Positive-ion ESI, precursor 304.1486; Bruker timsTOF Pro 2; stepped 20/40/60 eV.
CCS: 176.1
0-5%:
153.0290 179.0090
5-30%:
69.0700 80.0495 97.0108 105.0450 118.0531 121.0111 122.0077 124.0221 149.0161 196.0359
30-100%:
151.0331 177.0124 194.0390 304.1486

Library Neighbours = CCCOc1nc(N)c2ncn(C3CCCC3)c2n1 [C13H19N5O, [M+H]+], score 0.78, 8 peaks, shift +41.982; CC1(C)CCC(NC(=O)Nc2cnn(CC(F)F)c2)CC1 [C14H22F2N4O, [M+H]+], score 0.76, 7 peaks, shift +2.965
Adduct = [M+H]+
Neutral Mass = 303.1405
Formula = C16H21N3OS
Precursor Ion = C16H22N3OS+
Fragments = 194.0390 C8H8N3OS+; 177.0124 C8H5N2OS+; 151.0331 C7H7N2S+; 149.0161 C7H5N2S+; 124.0221 C6H6NS+; 122.0077 C6H4NS+; 80.0495 C5H6N+; 69.0700 C5H9+
Rdbe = 8
Smiles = C1C(C)CCC(NC(=O)c2ccc(-c3cc[nH]n3)s2)C1C
Name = N-(2,4-dimethylcyclohexyl)-5-(1H-pyrazol-3-yl)thiophene-2-carboxamide
